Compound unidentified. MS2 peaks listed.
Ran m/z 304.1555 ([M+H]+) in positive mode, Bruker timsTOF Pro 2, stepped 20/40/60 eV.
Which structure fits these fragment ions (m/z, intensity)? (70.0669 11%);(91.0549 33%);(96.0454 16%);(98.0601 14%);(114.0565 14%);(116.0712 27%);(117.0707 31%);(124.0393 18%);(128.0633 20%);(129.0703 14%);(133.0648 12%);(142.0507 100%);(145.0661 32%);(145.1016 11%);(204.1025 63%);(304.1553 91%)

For [M+H]+ the neutral molecule weighs 304.1555 - 1.0073 = 303.1482.
24 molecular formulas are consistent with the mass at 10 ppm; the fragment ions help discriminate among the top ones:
C10H21N7O2S +1.6 ppm, 79%
C17H21NO4 +3.8 ppm, 97%
C11H22N5O3P +7.2 ppm, 86%
C12H19F2N5O2 -8.1 ppm, 79%
C10H18FN7O3 +8.9 ppm, 94%
Fragment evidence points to C17H21NO4; deviation +3.8 ppm, 8 rings plus double bonds.
Assigned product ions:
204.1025 C12H14NO2+, loss of C5H8O2
145.0661 C10H9O+, loss of C7H13NO3
142.0507 C6H8NO3+, loss of C11H14O
117.0707 C9H9+, loss of C8H13NO4
91.0549 C7H7+, loss of C10H15NO4; benzyl/tropylium
Fragment-to-structure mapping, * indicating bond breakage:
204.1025 *N(*)C(=O)C1CCCOC1c1ccccc1
142.0507 *C(=O)N1CCC(C(=O)O)C1
91.0549 *C(*)c1ccccc1
The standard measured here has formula C17H21NO4 and structure O=C(O)C1CCN(C(=O)C2CCCOC2c2ccccc2)C1.
